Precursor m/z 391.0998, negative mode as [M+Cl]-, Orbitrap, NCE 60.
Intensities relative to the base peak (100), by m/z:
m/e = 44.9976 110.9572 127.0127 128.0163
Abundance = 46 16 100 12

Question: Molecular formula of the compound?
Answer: C18H20N4O2S
Question: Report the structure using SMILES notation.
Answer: CN(C1CCN(c2ccc(C#N)nc2)C1)S(=O)(=O)Cc1ccccc1
